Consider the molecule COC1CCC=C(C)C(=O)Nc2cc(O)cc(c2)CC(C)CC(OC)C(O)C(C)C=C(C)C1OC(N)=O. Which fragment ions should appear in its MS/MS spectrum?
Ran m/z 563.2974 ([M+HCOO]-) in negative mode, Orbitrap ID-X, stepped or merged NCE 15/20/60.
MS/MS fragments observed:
```text
97.066 6
161.133 12
190.087 5
218.118 6
236.128 31
247.084 7
262.107 36
474.284 100 C27H40NO6-
```
